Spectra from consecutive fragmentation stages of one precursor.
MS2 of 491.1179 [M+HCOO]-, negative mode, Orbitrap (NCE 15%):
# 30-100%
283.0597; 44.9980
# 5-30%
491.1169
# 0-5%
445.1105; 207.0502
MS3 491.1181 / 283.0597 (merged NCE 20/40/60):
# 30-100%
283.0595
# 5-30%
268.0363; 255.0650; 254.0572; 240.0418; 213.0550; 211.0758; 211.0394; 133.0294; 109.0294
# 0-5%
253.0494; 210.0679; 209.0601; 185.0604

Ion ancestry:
C23H23O12-, minus C7H12O7 gives C16H11O5-
FORMULA: C22H22O10
NP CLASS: Shikimates and Phenylpropanoids > Isoflavonoids
NAME: Trifolirhizin
SMILES: OCC1OC(Oc2ccc3c(c2)OCC2c4cc5c(cc4OC32)OCO5)C(O)C(O)C1O
